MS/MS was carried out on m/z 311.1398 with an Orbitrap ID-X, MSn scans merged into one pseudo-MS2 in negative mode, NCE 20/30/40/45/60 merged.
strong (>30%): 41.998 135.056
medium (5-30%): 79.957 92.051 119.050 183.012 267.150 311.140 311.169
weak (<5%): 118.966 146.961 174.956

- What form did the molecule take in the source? [M-H]-
- Formulas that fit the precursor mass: C16H22F2N2S (-0.3 ppm), C18H20N2O3 (-1.0 ppm), C14H24F3O2P (+1.5 ppm), C12H21N6O2P (+2.3 ppm), C13H29ClN2S2 (+3.2 ppm); 19 CHNOPSFCl formulas within 5 ppm
- Which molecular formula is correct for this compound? C18H20N2O3
- NEUTRAL_LOSSES: CO2 (carbon dioxide) to 267.150
- Groups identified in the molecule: carboxylic acid, amide, benzene ring, pyridine
- Putative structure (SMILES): Cc1ncc(C(=O)O)cc1C(=O)NCc1ccc(C(C)C)cc1
- Library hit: 6-methyl-5-({[4-(propan-2-yl)phenyl]methyl}carbamoyl)pyridine-3-carboxylic acid
